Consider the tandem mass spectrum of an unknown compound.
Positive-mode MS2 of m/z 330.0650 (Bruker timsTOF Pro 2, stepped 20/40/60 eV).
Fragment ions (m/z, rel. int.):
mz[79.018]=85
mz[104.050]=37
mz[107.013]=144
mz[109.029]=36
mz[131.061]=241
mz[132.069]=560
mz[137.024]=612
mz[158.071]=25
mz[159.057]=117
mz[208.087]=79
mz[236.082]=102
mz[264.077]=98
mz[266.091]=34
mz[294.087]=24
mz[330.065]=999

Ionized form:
[M+H]+
Neutral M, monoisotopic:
329.0567
The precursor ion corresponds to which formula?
C16H13ClN3O3+
Which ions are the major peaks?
266.091 C15H12N3O2+; 264.077 C15H10N3O2+; 236.082 C14H10N3O+; 132.069 C8H8N2+; 131.061 C8H7N2+; 107.013 C6H3O2+
Fragment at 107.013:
C6H3O2+
Neutral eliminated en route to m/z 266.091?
CHClO
Which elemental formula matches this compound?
C16H12ClN3O3
RDBE:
12
Can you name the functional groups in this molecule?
amide, benzene ring, imidazole, aryl chloride
Top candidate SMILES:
Cn1cnc2cc(C(=O)Nc3cc4c(cc3Cl)OCO4)ccc21
